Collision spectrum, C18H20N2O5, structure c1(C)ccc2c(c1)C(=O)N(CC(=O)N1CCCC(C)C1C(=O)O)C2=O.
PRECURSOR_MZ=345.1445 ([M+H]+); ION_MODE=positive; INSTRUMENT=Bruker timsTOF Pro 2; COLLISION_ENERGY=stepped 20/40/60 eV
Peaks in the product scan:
# peak_mz|Relative|assignment
91.0550|0.05|C7H7+
98.0971|0.29|C6H12N+
119.0496|0.04|C8H7O+
144.1028|0.03|C7H14NO2+
147.0450|0.10|C9H7O2+
174.0554|1.00|C10H8NO2+
202.0508|0.02|C11H8NO3+
299.1394|0.43|C17H19N2O3+
327.1343|0.09|C18H19N2O4+
345.1452|0.03|C18H21N2O5+
